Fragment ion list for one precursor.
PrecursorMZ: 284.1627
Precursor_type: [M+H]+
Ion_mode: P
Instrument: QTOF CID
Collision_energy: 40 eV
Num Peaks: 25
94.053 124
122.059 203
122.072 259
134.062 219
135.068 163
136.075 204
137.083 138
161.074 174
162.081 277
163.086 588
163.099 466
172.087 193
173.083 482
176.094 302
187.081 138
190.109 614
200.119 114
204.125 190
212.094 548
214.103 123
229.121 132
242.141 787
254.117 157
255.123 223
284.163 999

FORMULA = C14H17N7
SMILES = n12ncnc1nc(CCC)cc2N(C)Cc1ncccn1
